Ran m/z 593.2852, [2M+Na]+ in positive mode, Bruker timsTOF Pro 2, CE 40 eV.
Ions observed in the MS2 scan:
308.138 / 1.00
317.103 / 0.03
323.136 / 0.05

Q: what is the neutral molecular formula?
C16H19N3O2
Main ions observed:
308.138 C16H19N3NaO2+
